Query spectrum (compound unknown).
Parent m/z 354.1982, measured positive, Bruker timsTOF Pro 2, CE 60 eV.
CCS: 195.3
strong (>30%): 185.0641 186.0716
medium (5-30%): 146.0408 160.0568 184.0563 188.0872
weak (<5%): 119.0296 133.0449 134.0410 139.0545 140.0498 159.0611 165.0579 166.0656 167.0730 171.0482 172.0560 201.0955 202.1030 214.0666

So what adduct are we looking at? [M+H]+. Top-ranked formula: C21H24FN3O. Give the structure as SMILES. O=C(c1cc(C2CC2)nc2ccc(F)cc12)N1CCN(CC2CC2)CC1.
